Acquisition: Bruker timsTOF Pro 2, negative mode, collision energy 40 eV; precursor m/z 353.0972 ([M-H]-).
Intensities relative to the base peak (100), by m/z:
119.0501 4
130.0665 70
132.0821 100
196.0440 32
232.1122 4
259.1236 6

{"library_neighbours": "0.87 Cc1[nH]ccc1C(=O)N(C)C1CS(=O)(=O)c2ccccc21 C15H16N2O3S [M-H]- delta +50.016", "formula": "C19H18N2O3S", "fragments": "259.1236 C18H15N2-; 196.0440 C9H10NO2S-; 132.0821 C9H10N-; 130.0665 C9H8N-", "groups": "amide, sulfone, benzene ring, indole", "smiles": "Cc1[nH]c2ccccc2c1C(=O)N(C)C1CS(=O)(=O)c2ccccc21"}
